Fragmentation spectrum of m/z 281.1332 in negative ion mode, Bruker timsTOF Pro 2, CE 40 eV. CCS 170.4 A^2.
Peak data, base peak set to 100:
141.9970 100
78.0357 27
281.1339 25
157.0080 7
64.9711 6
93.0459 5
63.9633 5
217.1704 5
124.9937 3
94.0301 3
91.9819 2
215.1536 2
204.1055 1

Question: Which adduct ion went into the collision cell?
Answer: [M-H]-
Question: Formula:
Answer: C14H22N2O2S
Question: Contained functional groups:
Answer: sulfonamide, pyridine, long alkyl chain
Question: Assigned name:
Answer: N-(cyclooctylmethyl)pyridine-3-sulfonamide
Question: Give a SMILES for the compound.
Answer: C1CCCCCC(CNS(=O)(=O)c2cccnc2)C1
